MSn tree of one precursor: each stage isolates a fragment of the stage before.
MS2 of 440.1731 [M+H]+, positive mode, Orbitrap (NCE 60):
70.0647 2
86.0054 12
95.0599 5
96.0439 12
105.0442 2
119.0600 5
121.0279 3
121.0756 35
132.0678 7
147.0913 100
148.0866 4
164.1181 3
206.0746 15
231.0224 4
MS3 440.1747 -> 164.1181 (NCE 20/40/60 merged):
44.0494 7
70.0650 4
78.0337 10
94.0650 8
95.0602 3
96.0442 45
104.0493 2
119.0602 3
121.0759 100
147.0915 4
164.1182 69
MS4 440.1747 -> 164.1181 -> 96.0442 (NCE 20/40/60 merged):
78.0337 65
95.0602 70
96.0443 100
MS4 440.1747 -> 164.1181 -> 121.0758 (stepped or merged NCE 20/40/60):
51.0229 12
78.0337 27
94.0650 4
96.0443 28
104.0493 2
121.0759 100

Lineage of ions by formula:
C22H26N5O3S+ -(C13H12N2O3S)-> C9H14N3+ -(C2H5N)-> C7H9N2+
formula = C22H25N5O3S
smiles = C(C)OC(=O)c1[nH]c2ccc(OC)cc2c1NC(=S)N1CCN(c2ccccn2)CC1
name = ETHYL 5-METHOXY-3-{[4-(PYRIDIN-2-YL)PIPERAZINE-1-CARBOTHIOYL]AMINO}-1H-INDOLE-2-CARBOXYLATE
